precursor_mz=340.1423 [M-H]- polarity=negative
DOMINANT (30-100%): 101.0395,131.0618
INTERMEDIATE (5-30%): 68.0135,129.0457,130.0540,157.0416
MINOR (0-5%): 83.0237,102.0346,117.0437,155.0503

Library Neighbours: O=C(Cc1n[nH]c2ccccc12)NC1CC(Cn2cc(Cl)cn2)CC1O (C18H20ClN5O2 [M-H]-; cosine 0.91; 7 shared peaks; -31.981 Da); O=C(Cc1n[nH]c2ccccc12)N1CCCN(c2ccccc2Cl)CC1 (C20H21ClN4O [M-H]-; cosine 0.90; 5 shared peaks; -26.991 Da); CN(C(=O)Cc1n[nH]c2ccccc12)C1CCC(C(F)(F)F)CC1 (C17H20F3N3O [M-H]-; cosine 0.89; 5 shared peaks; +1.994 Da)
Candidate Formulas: C14H28FNO3S2 (+0.3 ppm), C17H19N5O3 (+2.3 ppm), C12H20ClN9O (+4.8 ppm), C12H19F4N5O2 (+6.1 ppm), C10H24FN7OS2 (+8.2 ppm); 43 CHNOPSFCl formulas within 10 ppm
Formula: C17H19N5O3
Groups: amide; benzene ring; morpholine; pyrazole
Smiles: Cc1nnc(C2CN(C(=O)Cc3n[nH]c4ccccc34)CC(C)O2)o1
Name: 2-(1H-indazol-3-yl)-1-[(2R,6R)-2-methyl-6-(5-methyl-1,3,4-oxadiazol-2-yl)morpholin-4-yl]ethan-1-one
Instrument: Bruker timsTOF Pro 2
Collision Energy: 60 eV
Ccs: 180.2
